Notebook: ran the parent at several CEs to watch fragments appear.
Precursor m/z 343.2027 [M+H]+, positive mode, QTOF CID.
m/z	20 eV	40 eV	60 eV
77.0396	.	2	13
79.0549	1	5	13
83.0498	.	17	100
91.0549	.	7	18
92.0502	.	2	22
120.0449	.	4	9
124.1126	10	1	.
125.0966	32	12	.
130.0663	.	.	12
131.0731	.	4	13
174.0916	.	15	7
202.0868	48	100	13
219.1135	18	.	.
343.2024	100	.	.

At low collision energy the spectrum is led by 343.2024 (C20H27N2O3+); at high energy, 83.0498 (C5H7O+) takes over.
{"formula": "C20H26N2O3", "smiles": "CC1CC1C(=O)Nc1cccc(C(=O)NC2(C)CCOC2C2CC2)c1"}
